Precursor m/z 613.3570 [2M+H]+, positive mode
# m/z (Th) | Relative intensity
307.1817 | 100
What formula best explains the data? C17H23FN2O2
Deduce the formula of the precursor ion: C34H47F2N4O4+
Major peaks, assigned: 307.1817 C17H24FN2O2+
MS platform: Bruker timsTOF Pro 2
CE: 20 eV
Collision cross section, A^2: 266.7
